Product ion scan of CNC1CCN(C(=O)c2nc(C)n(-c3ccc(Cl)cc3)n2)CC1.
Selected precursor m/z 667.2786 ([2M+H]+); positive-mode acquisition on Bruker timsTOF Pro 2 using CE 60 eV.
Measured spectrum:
Mid-size peaks (5-30%):
84.081,303.101
Big peaks (above 30% of base peak):
251.070
